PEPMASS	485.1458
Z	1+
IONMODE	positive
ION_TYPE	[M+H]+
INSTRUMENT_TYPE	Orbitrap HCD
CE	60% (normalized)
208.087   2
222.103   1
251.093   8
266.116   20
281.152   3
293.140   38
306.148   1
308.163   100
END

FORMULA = C24H22F2N4O3S
NAME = 4-[5-(3,5-DIFLUOROBENZENESULFONAMIDO)-1-METHYL-1H-1,3-BENZODIAZOL-2-YL]-N-(PROPAN-2-YL)BENZAMIDE
SMILES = Fc1cc(F)cc(S(=O)(=O)Nc2ccc3c(c2)nc(-c2ccc(C(=O)NC(C)C)cc2)n3C)c1
